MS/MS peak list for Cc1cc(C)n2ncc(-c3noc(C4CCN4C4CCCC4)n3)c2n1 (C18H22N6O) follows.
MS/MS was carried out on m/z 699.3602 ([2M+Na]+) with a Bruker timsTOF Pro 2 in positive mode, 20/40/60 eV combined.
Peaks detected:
[361.1750,100%] [C18H22N6NaO+] [124.1127,9%] [C8H14N+] [210.0757,5%] [C9H9N5Na+] [195.0636,4%] [264.0866,4%] [C12H11N5NaO+]
